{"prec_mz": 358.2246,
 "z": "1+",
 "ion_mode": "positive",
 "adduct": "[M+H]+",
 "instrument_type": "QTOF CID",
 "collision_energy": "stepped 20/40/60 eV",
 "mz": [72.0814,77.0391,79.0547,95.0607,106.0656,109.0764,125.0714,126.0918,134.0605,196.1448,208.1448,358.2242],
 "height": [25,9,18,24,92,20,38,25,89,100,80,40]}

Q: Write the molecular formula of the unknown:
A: C19H27N5O2
Q: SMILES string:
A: Cn1cc(C2C(CNC(=O)c3cc[nH]c3C3CC3)OCCN2CC)cn1
